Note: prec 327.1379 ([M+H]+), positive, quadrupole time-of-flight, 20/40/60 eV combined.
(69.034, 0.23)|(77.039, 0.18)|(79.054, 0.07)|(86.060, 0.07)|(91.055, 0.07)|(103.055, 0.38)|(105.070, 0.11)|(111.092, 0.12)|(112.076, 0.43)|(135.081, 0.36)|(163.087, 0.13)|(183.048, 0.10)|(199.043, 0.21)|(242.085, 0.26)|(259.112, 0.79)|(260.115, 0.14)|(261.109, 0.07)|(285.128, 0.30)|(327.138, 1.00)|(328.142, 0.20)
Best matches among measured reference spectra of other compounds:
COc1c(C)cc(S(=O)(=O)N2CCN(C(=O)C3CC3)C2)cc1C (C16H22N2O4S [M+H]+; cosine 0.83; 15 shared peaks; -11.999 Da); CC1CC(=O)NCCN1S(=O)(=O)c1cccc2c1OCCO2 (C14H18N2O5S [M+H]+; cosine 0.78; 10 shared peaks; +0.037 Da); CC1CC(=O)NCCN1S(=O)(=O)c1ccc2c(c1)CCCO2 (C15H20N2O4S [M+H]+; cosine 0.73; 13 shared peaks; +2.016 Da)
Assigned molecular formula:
C15H22N2O4S
Seeing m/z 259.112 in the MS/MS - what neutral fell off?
C4H4O
What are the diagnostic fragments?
77.039 = phenyl
Double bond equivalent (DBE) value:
6
Structural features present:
lactam, methoxy, sulfonamide, benzene ring
Assigned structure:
COCCc1ccc(S(=O)(=O)N2CCNC(=O)CC2C)cc1
